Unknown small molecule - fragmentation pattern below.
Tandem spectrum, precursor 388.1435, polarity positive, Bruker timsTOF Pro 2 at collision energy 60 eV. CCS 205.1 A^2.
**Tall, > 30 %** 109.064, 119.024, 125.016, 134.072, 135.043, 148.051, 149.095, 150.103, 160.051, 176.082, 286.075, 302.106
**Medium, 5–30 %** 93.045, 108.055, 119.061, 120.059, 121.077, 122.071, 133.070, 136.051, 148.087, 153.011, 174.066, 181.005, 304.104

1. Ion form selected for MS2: [M+H]+
2. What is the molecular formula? C20H22ClN3O3
3. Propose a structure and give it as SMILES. CC1CN(c2ccc(NC(=O)C3Cc4cc(Cl)ccc4O3)cn2)CC(C)O1
